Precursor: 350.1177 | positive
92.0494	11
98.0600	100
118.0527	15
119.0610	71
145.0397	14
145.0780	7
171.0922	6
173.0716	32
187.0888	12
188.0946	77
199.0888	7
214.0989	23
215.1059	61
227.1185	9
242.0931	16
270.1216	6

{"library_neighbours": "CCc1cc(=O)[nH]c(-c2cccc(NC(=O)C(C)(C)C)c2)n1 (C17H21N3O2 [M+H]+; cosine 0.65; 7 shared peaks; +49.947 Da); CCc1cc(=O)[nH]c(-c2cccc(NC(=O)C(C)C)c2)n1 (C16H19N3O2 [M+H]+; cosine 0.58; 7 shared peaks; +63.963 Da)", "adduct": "[M+H]+", "formula": "C16H19N3O4S", "smiles": "CCc1cc(=O)[nH]c(-c2cccc(NC(=O)CCS(C)(=O)=O)c2)n1", "name": "N-[3-(4-ethyl-6-oxo-1,6-dihydropyrimidin-2-yl)phenyl]-3-methanesulfonylpropanamide", "instrument": "Bruker timsTOF Pro 2", "collision_energy": "60 eV", "ccs": "176.8"}
